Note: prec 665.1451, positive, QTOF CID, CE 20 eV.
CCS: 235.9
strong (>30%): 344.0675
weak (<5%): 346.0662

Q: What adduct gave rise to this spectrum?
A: [2M+Na]+
Q: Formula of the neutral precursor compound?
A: C14H15N3O4S
